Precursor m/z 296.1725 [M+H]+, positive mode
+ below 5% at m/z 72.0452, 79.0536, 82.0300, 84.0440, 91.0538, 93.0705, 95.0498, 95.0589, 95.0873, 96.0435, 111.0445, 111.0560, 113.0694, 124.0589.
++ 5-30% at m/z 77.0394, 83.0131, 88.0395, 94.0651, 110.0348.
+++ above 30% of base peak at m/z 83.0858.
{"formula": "C13H21N5O3", "fragments": "110.0348 C4H4N3O+, 88.0395 C3H6NO2+, 83.0858 C6H11+, 72.0452 C3H6NO+", "smiles": "C(N)(=O)C(O)CNC(=O)c1nnn(CC2CCCC2)c1C", "name": "3-{[1-(cyclopentylmethyl)-5-methyl-1H-1,2,3-triazol-4-yl]formamido}-2-hydroxypropanamide", "instrument": "Bruker timsTOF Pro 2", "collision_energy": "60 eV", "ccs": "173.8"}
